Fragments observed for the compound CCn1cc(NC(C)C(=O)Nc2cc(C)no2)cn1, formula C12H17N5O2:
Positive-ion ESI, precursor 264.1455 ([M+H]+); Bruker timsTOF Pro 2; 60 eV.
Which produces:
strong (>30%): 81.0453 [C4H5N2+] 83.0609 [C4H7N2+] 110.0715 [C5H8N3+]
medium (5-30%): 69.0455 [C3H5N2+] 70.0646 80.0489 [C5H6N+] 82.0297 [C4H4NO+] 82.0529 [C4H6N2+] 93.0446 [C5H5N2+] 94.0407 [C4H4N3+] 96.0569 [C4H6N3+] 96.0693 [C5H8N2+] 99.0559 [C4H7N2O+] 108.0566 [C5H6N3+] 109.0629 138.1022 [C7H12N3+]
